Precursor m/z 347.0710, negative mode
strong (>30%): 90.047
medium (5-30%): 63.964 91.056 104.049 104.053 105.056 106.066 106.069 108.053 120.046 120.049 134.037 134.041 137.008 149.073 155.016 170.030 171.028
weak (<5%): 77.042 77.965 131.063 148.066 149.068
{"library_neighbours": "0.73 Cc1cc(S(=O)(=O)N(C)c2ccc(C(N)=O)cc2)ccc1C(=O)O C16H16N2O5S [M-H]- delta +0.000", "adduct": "[M-H]-", "formula": "C16H16N2O5S", "groups": "carboxylic acid; amide; aniline nitrogen; sulfonamide; benzene ring", "smiles": "Cc1cc(C(=O)O)ccc1S(=O)(=O)N(C)c1ccc(C(N)=O)cc1", "instrument": "Bruker timsTOF Pro 2", "collision_energy": "60 eV", "ccs": "170.4"}
